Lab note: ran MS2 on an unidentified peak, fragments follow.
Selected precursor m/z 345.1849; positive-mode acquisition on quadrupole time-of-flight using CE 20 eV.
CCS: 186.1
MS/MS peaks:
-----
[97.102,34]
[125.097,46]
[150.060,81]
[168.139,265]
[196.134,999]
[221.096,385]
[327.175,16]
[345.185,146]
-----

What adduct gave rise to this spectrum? [M+H]+. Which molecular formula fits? C16H28N2O4S. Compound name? 2-(2-cyclohexylacetamido)-N-[(1,1-dioxo-1lambda6-thiolan-3-yl)methyl]propanamide. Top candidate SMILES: CC(NC(=O)CC1CCCCC1)C(=O)NCC1CCS(=O)(=O)C1.
